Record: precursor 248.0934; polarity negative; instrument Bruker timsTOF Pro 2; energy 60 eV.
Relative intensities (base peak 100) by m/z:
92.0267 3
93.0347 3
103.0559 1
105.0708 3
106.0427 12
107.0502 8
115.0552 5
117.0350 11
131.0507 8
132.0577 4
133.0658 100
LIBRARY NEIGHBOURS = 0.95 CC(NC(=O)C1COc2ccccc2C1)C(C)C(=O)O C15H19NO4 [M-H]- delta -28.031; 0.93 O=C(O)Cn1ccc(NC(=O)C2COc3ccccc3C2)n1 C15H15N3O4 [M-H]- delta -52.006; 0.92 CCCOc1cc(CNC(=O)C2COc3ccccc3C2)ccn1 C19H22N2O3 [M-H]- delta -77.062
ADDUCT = [M-H]-
FORMULA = C13H15NO4
SMILES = O=C(O)CCNC(=O)C1COc2ccccc2C1
